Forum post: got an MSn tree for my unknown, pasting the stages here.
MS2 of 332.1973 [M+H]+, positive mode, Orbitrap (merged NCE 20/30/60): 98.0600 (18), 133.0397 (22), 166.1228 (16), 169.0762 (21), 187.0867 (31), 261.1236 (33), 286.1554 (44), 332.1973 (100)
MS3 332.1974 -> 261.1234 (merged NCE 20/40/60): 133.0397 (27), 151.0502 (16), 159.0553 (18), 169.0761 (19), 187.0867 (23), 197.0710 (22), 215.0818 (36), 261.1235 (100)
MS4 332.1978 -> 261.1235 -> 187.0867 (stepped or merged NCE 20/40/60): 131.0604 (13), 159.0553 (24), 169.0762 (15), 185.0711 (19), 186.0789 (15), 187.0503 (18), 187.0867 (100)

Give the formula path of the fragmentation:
C18H26N3O3+ -(C4H9N)-> C14H17N2O3+ -(C3H6O2)-> C11H11N2O+
Q: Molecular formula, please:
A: C18H25N3O3
Q: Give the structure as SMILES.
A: O=C(OCC)c1cccnc1N1CCC(C(=O)N2CCCC2)CC1
